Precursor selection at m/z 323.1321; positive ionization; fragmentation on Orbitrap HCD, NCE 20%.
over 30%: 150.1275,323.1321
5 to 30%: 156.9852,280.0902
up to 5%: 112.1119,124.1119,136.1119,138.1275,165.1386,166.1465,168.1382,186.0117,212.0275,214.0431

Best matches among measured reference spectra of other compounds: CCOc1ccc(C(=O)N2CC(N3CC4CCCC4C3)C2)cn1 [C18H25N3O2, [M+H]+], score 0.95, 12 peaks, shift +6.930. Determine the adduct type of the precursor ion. [M+H]+. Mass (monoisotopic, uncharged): 322.1248. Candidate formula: C17H20ClFN2O. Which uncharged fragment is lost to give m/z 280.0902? C2H5N. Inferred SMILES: O=C(c1ccc(F)cc1Cl)N1CC(N2CC3CCCC3C2)C1.
